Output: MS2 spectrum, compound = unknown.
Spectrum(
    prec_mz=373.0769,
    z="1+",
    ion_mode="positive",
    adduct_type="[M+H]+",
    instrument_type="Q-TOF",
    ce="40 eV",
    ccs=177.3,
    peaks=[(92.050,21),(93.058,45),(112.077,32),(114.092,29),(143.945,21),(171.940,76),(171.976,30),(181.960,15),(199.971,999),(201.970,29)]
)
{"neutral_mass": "372.0685", "formula": "C15H21BrN2O4", "groups": "carboxylic acid; amide; aryl bromide", "smiles": "CCn1cc(Br)cc1C(=O)N(CCC(=O)O)CC1CCCO1"}
